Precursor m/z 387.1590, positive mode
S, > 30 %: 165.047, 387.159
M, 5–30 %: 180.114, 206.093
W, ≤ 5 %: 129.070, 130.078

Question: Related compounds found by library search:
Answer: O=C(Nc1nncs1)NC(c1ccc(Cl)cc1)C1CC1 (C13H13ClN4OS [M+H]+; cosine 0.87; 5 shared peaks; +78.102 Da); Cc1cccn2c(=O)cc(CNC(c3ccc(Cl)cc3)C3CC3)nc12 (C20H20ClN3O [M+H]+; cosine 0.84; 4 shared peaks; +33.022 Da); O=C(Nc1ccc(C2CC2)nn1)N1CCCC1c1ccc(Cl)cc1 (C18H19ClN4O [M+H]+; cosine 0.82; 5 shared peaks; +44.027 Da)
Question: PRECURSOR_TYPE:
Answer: [M+H]+
Question: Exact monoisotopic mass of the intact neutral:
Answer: 386.1510
Question: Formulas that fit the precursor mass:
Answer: C13H23ClN10S (+0.2 ppm), C17H24ClFN4O3 (-1.0 ppm), C20H23ClN4O2 (+2.0 ppm), C26H23FS (+3.3 ppm); 112 CHNOPSFCl formulas within 10 ppm
Question: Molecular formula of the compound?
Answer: C20H23ClN4O2
Question: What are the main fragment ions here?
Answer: 206.093 C10H12N3O2+; 180.114 C9H14N3O+; 165.047 C10H10Cl+
Question: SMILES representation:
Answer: c1cc(Cl)ccc1C(NC(=O)Nc1cccnc1N1CCOCC1)C1CC1
Question: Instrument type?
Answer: Bruker timsTOF Pro 2
Question: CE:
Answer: 20 eV
Question: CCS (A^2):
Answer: 190.9
